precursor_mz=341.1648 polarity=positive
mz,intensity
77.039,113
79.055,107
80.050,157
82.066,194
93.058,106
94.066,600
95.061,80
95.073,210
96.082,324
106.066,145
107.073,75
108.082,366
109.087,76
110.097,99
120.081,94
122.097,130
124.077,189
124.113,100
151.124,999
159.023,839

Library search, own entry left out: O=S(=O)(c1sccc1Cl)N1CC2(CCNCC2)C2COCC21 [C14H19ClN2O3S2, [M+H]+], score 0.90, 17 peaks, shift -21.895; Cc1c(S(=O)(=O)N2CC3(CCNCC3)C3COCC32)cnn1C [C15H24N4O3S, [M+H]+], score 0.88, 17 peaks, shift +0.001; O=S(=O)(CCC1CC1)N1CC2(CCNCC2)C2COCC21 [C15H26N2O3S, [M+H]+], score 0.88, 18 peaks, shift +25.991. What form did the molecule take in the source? [M+H]+. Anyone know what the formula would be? C15H24N4O3S. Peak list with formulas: 151.124 C9H15N2+; 108.082 C7H10N+; 96.082 C6H10N+; 94.066 C6H8N+; 82.066 C5H8N+. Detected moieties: secondary amine; sulfonamide; piperidine; pyrrolidine; pyrazole. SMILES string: Cc1nn(C)cc1S(=O)(=O)N1CC2(CCNCC2)C2COCC21. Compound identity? (3aR,6aS)-1-[(1,3-dimethyl-1H-pyrazol-4-yl)sulfonyl]-hexahydrospiro[furo[3,4-b]pyrrole-3,4'-piperidine]. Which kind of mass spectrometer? Bruker timsTOF Pro 2. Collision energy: 60 eV. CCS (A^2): 184.7.
